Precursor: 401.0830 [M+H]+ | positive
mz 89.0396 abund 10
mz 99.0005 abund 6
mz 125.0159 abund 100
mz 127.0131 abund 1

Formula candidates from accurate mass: C21H18Cl2N2O2 (+3.0 ppm), C20H9FN6O3 (+9.3 ppm), C14H15ClF2N8S (-9.9 ppm); 241 CHNOPSFCl formulas within 10 ppm. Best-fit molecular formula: C21H18Cl2N2O2. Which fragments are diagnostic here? 125.0159 = chlorobenzyl. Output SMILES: CN(Cc1ccc(Cl)cc1)C(=O)c1ccc(=O)n(Cc2ccccc2Cl)c1. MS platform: Bruker timsTOF Pro 2. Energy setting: 60 eV. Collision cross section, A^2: 188.2.
